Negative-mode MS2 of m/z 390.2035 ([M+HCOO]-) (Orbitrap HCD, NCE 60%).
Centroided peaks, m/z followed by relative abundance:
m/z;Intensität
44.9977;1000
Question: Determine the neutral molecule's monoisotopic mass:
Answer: 345.2052
Question: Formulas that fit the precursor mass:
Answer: C19H27N3O3 (+0.2 ppm), C15H31F3NO2P (+2.5 ppm), C16H28FN3O4 (-3.2 ppm), C14H27F4N3O2 (+3.9 ppm), C12H24FN9O2 (+4.6 ppm); 15 CHNOPSFCl formulas within 5 ppm
Question: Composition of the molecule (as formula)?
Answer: C19H27N3O3
Question: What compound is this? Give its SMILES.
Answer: C(=O)(NCc1ccc(C(=O)NC)cc1)N1CCC(C2CCOCC2)C1
Question: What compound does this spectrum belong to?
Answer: N-{[4-(methylcarbamoyl)phenyl]methyl}-3-(oxan-4-yl)pyrrolidine-1-carboxamide
